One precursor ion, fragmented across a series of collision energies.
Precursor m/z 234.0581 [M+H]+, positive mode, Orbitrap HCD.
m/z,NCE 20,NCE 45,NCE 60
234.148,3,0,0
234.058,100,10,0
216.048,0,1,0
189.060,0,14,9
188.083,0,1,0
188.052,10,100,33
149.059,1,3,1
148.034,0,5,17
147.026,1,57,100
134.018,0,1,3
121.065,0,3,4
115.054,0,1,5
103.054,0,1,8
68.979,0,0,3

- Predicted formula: C12H11NO2S
- SMILES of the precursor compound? Cc1nc(-c2ccc(CC(=O)O)cc2)cs1
- Title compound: 2-[4-(2-methyl-1,3-thiazol-4-yl)phenyl]acetic acid
